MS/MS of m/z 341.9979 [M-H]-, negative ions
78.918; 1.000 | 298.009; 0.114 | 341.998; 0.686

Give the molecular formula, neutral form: C13H14BrNO5. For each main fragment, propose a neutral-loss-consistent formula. 298.009 C12H13BrNO3-, 78.918 Br-. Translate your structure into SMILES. O=C(O)c1cc(Br)cc(C(=O)NCC2COCCO2)c1. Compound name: 3-bromo-5-({[(2R)-1,4-dioxan-2-yl]methyl}carbamoyl)benzoic acid. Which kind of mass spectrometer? Bruker timsTOF Pro 2. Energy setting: stepped 20/40/60 eV. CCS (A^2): 178.8.
